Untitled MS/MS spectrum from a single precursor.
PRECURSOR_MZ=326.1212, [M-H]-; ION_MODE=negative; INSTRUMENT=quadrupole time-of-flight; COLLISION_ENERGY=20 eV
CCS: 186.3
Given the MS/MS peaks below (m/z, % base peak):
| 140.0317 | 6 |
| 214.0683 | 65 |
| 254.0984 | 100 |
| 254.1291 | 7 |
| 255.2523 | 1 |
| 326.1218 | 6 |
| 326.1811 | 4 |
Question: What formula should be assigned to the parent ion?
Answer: C16H18F2NO4-
Question: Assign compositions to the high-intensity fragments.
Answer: 254.0984 C16H13FNO-, 214.0683 C10H10F2NO2-, 140.0317 C7H4F2N-
Question: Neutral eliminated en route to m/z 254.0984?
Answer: FH5O3
Question: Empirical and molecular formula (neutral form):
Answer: C16H19F2NO4
Question: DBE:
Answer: 7
Question: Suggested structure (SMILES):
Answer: O=C(O)CCN(Cc1ccc(F)c(F)c1)C(=O)CC1CCOC1
